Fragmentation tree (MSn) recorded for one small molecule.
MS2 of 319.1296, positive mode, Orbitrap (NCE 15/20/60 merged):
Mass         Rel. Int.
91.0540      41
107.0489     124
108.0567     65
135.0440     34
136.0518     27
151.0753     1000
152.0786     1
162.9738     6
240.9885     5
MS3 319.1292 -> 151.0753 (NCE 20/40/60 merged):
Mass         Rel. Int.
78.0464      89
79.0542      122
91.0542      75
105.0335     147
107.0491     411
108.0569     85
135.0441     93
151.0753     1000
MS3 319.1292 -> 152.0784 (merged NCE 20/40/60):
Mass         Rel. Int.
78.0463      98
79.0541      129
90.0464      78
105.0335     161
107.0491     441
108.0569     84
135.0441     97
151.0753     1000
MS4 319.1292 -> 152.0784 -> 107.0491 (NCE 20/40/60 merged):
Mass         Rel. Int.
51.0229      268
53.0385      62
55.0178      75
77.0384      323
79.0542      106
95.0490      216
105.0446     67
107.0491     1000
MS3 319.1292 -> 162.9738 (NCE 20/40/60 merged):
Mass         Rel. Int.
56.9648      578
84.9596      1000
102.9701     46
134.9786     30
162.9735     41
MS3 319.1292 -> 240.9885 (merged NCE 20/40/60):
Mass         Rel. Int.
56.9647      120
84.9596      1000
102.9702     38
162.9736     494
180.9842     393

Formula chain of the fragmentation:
C16H19N2O5+ -(C7H8N2O3)-> C9H11O2+
ADDUCT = [M+H]+
FORMULA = C16H18N2O5
SMILES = COc1ccc(CNC(=O)c2cc(=O)c(OC)c[nH]2)cc1OC
